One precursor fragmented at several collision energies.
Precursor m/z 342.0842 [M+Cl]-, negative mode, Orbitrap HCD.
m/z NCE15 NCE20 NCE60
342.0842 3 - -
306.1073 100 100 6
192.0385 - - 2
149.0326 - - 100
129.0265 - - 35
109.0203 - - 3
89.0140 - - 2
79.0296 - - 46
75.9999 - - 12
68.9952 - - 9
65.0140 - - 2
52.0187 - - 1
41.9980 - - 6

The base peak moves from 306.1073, C12H15F3N3O3-, at the lowest energy to 149.0326, C5H4F3N2-, at the highest.
{"fragments": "306.1073 C12H15F3N3O3-, 149.0326 C5H4F3N2-, 129.0265 C5H3F2N2-, 79.0296 C4H3N2-", "formula": "C12H16F3N3O3", "smiles": "c1(C(=O)NC2(CCO)CCOC2)n[nH]c(C(F)(F)F)c1C"}
